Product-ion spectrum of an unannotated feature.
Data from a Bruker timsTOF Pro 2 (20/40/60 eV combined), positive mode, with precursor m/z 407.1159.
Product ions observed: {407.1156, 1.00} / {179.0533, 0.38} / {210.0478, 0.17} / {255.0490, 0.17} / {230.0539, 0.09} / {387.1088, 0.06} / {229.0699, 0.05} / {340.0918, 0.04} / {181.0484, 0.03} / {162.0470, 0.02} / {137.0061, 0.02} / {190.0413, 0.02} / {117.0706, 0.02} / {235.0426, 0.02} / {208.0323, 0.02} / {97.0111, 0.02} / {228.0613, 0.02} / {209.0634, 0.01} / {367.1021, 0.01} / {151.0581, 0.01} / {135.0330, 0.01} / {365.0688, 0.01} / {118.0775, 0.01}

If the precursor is [M+H]+, then M = 407.1159 - 1.0073 = 406.1086 Da.
210 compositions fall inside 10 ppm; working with C19H17F3N4OS (+2.7 ppm; RDBE 12).
Working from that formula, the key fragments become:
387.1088 C19H17F2N4OS+, loss of hydrogen fluoride (FH)
255.0490 C10H6F3N4O+, loss of C9H12S
229.0699 C9H8F3N4+, loss of C10H10OS
Which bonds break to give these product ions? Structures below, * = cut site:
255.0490 *C(=O)Nc1ccc(-n2cncn2)cc1C(F)(F)F
229.0699 *Nc1ccc(-n2cncn2)cc1C(F)(F)F
Final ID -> FC(F)(F)c1cc(-n2cncn2)ccc1NC(=O)c1cc2c(s1)CCC(C)C2 | C19H17F3N4OS
